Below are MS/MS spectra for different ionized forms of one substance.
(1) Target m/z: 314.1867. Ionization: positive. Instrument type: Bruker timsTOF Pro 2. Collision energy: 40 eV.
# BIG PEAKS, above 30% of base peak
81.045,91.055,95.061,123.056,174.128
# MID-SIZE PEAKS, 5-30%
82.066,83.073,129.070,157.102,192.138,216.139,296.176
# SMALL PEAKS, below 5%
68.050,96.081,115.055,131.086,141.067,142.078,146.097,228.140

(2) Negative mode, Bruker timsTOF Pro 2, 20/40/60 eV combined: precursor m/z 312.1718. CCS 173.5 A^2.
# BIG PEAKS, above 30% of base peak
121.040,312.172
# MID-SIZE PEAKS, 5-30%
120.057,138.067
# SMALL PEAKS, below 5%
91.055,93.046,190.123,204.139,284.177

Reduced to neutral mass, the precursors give 313.1794 from 314.1867 as [M+H]+; 313.1791 from 312.1718 as [M-H]-.
Which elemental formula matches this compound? C18H23N3O2. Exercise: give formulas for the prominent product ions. from the [M+H]+ precursor, 174.128 C12H16N+; 123.056 C6H7N2O+; 95.061 C5H7N2+; 91.055 C7H7+; 81.045 C4H5N2+. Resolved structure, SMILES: O=C(CCc1c[nH]cn1)N1CCCC1(CO)Cc1ccccc1. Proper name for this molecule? 1-[2-benzyl-2-(hydroxymethyl)pyrrolidin-1-yl]-3-(1H-imidazol-4-yl)propan-1-one.
